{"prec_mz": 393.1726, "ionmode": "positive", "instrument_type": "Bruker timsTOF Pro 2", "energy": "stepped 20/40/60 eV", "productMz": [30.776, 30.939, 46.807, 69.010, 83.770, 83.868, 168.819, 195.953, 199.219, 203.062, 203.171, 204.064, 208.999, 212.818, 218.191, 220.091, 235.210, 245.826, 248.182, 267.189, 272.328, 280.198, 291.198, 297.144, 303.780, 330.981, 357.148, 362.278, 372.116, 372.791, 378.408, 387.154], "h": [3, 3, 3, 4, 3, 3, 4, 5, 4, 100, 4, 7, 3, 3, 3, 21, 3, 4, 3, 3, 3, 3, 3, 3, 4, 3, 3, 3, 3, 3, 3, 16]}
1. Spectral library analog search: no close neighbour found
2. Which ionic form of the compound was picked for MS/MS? [M+H]+
3. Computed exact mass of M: 392.1649
4. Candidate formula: C22H21FN4O2
5. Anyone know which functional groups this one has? amide; lactam; benzene ring; pyrazole; aryl fluoride
6. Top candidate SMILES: c1(C(=O)NC(C)c2ccc3c(c2)CCC(=O)N3)cc(C)n(-c2ccc(F)cc2)n1
7. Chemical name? 1-(4-fluorophenyl)-5-methyl-N-[1-(2-oxo-1,2,3,4-tetrahydroquinolin-6-yl)ethyl]-1H-pyrazole-3-carboxamide
